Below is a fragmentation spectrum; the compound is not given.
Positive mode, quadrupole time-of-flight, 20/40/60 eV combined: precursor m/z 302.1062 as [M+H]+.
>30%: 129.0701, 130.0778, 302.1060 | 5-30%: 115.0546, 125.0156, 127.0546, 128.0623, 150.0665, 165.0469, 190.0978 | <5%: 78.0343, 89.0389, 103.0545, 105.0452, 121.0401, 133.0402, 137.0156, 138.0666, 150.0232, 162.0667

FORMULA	C16H16ClN3O
GROUPS	amide, aniline nitrogen, benzene ring, pyridine, pyrrolidine, aryl chloride
SMILES	NC(=O)c1ccnc(N2CCCC2c2ccc(Cl)cc2)c1
